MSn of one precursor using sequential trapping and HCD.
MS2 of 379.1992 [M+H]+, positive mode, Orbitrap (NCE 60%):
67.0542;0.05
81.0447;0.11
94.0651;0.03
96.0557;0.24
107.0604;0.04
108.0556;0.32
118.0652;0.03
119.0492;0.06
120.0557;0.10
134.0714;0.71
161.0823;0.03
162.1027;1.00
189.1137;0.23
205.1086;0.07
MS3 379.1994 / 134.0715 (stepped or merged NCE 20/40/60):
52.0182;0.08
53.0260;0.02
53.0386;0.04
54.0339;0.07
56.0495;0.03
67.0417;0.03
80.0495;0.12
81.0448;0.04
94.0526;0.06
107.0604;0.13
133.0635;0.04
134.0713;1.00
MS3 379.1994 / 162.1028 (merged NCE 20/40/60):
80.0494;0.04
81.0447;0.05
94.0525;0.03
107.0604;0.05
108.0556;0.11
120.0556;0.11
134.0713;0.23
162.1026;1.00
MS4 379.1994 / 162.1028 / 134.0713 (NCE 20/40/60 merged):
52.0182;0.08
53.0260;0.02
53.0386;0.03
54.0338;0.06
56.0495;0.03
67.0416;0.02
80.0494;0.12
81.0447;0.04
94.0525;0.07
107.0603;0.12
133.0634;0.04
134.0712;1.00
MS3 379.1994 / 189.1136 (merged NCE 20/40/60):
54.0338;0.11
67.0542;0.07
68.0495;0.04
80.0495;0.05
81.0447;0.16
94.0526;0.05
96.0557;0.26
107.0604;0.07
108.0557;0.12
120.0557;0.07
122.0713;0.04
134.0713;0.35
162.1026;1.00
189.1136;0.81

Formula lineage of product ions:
C19H23N8O+, minus C12H15N5O gives C7H8N3+
C19H23N8O+, minus C10H11N5O gives C9H12N3+, minus C2H4 gives C7H8N3+
C19H23N8O+, minus C9H10N4O gives C10H13N4+
1. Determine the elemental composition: C19H22N8O
2. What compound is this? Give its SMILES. Cc1ccc(-c2nnn(CC(=O)NC3CCCN(c4cccnn4)C3)n2)cc1
